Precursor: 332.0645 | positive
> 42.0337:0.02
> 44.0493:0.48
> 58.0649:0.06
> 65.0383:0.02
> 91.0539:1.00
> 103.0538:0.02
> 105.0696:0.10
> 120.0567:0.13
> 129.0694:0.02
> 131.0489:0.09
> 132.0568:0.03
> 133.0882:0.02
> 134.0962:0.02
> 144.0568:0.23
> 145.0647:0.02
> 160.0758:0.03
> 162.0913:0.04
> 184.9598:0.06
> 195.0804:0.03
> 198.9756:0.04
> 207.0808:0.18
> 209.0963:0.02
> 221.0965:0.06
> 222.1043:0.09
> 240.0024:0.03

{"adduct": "[M+H]+", "formula": "C17H18BrNO", "diagnostic_ions": "91.0539 = benzyl/tropylium", "rdbe": "9", "class": "Benzazepines", "smiles": "CN1CCc2cc(Br)c(O)cc2C(c2ccccc2)C1", "instrument": "Orbitrap ID-X", "collision_energy": "60% (normalized)"}
